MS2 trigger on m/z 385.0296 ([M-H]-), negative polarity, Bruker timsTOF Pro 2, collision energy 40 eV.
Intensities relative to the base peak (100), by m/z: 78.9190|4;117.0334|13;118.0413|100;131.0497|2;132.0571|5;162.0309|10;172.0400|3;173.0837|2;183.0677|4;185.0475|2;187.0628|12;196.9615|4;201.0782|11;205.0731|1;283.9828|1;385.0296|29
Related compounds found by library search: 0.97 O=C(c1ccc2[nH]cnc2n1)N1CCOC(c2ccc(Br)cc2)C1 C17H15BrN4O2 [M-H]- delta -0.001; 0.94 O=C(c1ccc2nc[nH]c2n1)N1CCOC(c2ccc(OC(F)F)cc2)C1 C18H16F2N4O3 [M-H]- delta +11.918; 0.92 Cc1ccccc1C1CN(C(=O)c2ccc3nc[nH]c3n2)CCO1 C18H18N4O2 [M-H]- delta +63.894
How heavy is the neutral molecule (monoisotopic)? 386.0378
What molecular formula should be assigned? C17H15BrN4O2
Substructures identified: amide; benzene ring; pyridine; morpholine; imidazole; aryl bromide
Structural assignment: O=C(c1ccc2nc[nH]c2n1)N1CCOC(c2cccc(Br)c2)C1
